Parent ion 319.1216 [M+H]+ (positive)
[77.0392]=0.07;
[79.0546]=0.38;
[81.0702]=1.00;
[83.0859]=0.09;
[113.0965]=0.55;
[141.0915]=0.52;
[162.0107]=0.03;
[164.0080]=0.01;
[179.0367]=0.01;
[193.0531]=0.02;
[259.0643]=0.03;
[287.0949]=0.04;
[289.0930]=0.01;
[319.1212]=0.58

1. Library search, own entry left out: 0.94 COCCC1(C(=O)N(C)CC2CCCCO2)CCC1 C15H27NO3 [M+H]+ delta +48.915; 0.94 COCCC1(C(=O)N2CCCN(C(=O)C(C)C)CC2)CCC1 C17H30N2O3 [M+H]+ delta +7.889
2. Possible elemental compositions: C9H17F3N4O5 (-2.5 ppm), C17H19ClN2O2 (+2.6 ppm), C11H14N10S (+6.2 ppm), C12H25ClFO4P (-6.2 ppm); 58 CHNOPSFCl formulas within 10 ppm
3. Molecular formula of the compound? C17H19ClN2O2
4. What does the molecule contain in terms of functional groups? amide, methoxy, benzene ring, pyridine, aryl chloride
5. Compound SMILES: COCCC1(C(=O)Nc2ccc3cccc(Cl)c3n2)CCC1
6. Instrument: Bruker timsTOF Pro 2
7. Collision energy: 20/40/60 eV combined
8. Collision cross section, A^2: 172.0
